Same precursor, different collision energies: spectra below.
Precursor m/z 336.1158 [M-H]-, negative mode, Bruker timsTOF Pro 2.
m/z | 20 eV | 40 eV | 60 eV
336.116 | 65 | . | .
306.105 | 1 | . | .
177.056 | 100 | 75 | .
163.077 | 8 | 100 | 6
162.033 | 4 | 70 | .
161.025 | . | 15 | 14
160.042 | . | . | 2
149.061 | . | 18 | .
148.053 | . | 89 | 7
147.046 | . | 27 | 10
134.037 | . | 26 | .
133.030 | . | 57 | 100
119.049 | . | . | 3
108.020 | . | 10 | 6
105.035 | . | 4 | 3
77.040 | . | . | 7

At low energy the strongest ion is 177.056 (C10H9O3-), but at high energy 133.030 (C8H5O2-) outgrows it.
Major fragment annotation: 177.056 C10H9O3-; 163.077 C10H11O2-; 149.061 C9H9O2-; 147.046 C9H7O2-; 133.030 C8H5O2-. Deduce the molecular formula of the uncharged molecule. C16H17F2N3O3. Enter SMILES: COc1ccc2c(c1)OCC(C(=O)Nc1cnn(CC(F)F)c1)C2.
